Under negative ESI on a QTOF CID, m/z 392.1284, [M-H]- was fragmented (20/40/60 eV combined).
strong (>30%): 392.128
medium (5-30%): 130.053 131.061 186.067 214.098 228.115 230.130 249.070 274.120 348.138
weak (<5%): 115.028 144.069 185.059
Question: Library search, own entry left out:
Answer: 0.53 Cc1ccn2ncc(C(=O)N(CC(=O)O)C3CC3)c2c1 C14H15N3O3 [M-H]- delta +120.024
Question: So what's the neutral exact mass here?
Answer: 393.1358
Question: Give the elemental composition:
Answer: C18H23N3O5S
Question: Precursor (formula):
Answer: C18H22N3O5S-
Question: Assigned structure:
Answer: Cc1nc2cc(C(=O)NC(C(=O)O)C(C)C)ccc2n1C1CCS(=O)(=O)C1
